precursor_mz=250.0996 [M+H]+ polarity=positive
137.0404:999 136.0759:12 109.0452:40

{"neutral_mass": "249.0914", "formula": "C12H12FN3O2", "fragments": "137.0404 C8H6FO+; 109.0452 C7H6F+", "diagnostic_ions": "109.0452 = fluorobenzyl", "groups": "amide, benzene ring, aryl fluoride", "smiles": "Fc1ccc(C(=O)NCc2noc(C)n2)cc1C", "instrument": "Bruker timsTOF Pro 2", "collision_energy": "20 eV"}
